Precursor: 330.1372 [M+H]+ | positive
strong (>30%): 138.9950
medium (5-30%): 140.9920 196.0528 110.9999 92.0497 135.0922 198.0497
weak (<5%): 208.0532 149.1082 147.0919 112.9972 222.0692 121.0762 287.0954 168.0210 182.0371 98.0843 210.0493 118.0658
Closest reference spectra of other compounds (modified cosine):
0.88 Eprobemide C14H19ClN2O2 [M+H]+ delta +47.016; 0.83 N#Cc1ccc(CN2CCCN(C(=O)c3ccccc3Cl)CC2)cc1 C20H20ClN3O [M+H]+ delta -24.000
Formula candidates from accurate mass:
C18H20ClN3O (+1.3 ppm), C10H18F3N5O4 (-3.5 ppm), C9H24N5O4PS (+3.8 ppm), C16H24FNOS2 (+4.8 ppm), C12H25Cl2N3O3 (+8.0 ppm); 44 CHNOPSFCl formulas within 10 ppm
What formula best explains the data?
C18H20ClN3O
Interpreted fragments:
196.0528 C10H11ClNO+, 138.9950 C7H4ClO+, 110.9999 C6H4Cl+
In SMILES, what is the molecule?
c1(CN2CCCN(C(=O)c3ccc(Cl)cc3)CC2)ccccn1
What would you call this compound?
1-(4-chlorobenzoyl)-4-[(pyridin-2-yl)methyl]-1,4-diazepane
Instrument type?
Bruker timsTOF Pro 2
Collision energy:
40 eV
Collision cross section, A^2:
176.5
